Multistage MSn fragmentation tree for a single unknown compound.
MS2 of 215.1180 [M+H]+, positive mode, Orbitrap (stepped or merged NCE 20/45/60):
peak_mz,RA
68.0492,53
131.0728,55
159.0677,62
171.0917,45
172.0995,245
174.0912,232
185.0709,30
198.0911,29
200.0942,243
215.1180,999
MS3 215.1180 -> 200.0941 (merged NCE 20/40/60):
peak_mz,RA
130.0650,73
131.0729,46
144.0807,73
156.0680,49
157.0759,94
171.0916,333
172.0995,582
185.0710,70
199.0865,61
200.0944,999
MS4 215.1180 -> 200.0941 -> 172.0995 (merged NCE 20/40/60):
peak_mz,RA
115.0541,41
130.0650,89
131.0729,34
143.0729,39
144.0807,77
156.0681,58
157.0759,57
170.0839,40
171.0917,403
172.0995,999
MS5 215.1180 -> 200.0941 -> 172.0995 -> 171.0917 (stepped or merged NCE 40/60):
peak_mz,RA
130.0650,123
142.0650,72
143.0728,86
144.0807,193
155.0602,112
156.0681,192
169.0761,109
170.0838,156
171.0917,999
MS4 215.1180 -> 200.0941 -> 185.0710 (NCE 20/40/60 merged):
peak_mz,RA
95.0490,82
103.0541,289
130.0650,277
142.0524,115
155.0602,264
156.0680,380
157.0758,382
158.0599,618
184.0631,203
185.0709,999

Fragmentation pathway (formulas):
C13H15N2O+ -(CH3)-> C12H12N2O+ -(CO)-> C11H12N2+ -(H)-> C11H11N2+
C13H15N2O+ -(CH3)-> C12H12N2O+ -(CH3)-> C11H9N2O+
Q: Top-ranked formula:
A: C13H14N2O
Q: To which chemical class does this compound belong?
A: Alkaloids and derivatives > Harmala alkaloids
Q: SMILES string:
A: COc1ccc2c3c([nH]c2c1)C(C)=NCC3
Q: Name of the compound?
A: harmaline
Q: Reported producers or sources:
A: Peganum harmala, Banisteriopsis caapi, Passiflora incarnata, Passiflora tuberosa, among others
